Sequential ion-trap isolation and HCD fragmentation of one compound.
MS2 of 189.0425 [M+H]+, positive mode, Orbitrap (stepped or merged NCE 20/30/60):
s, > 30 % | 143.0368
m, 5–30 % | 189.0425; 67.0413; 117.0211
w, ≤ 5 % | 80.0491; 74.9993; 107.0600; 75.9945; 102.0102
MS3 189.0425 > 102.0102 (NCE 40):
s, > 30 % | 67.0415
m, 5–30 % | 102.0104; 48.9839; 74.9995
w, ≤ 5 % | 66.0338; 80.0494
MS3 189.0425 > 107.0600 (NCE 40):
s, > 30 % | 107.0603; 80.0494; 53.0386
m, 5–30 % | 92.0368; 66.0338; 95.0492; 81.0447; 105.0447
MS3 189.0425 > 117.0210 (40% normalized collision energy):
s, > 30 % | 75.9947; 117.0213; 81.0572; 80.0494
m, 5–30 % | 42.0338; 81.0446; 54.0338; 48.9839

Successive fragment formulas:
C7H10ClN2O2+ -(CH3ClO2)-> C6H7N2+
C7H10ClN2O2+ -(C3H4O2)-> C4H6ClN2+
- Identify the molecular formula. C7H9ClN2O2
- Write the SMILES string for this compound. Cc1nn(C(C)C(=O)O)cc1Cl
- Compound: 2-(4-chloro-3-methyl-1H-pyrazol-1-yl)propanoic acid
